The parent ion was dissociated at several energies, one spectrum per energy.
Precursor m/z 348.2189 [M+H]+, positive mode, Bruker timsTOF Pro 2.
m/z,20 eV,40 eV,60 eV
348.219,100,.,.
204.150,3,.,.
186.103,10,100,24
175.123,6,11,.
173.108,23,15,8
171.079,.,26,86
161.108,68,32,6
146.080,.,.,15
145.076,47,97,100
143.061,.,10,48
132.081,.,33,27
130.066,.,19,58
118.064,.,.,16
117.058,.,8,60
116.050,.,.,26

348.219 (C21H26N5+) is most intense at low collision energy but is overtaken by 145.076 (C9H9N2+) at high collision energy.
Q: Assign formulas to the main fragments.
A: 186.103 C11H12N3+, 175.123 C11H15N2+, 173.108 C11H13N2+, 171.079 C10H9N3+, 161.108 C10H13N2+, 145.076 C9H9N2+, 143.061 C9H7N2+, 132.081 C9H10N+
Q: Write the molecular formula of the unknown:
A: C21H25N5
Q: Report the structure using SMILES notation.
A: Cc1cccc2c(N(C)CC3CCN(C)C3c3cccnc3)ncnc12
